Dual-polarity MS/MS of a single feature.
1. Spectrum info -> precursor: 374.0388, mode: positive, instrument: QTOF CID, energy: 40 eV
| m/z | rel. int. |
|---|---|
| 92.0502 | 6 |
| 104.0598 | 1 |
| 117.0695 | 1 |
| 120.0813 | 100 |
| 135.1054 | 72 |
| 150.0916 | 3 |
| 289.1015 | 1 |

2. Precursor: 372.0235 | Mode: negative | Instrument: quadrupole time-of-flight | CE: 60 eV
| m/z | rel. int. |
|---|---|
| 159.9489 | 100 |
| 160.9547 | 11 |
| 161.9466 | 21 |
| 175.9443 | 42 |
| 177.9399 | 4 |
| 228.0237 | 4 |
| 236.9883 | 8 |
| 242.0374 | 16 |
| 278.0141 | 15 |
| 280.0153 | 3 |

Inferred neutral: 373.0315 from 374.0388 as [M+H]+; 373.0308 from 372.0235 as [M-H]-
Formula: C16H17Cl2NO3S
Fragments: from the [M-H]- precursor, 159.9489 C6H2Cl2O-
Smiles: COc1c(S(=O)(=O)Nc2ccccc2C(C)C)ccc(Cl)c1Cl
